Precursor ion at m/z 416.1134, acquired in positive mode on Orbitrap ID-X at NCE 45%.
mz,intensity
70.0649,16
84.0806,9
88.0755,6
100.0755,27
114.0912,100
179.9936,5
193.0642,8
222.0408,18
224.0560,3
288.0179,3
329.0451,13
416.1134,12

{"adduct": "[M+H]+", "precursor_ion": "C17H26N3O3S3+", "formula": "C17H25N3O3S3", "smiles": "CC(C)Cc1csc(-c2csc(S(=O)(=O)NCCN3CCOCC3)c2)n1", "name": "4-[4-(2-METHYLPROPYL)-1,3-THIAZOL-2-YL]-N-[2-(MORPHOLIN-4-YL)ETHYL]THIOPHENE-2-SULFONAMIDE"}
